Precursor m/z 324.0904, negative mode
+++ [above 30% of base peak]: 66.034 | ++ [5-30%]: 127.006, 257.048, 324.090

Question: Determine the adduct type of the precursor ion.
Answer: [M-H]-
Question: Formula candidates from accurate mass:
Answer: C9H20N5O4PS (+1.0 ppm), C18H16ClN3O (-1.6 ppm), C19H11N5O (+4.0 ppm); 25 CHNOPSFCl formulas within 5 ppm
Question: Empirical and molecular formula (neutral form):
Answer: C18H16ClN3O
Question: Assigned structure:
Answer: O=C(Nc1ccc(Cl)nc1)C(Cc1ccccc1)n1cccc1
Question: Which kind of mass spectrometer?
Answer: Orbitrap ID-X
Question: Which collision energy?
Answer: 45% (normalized)
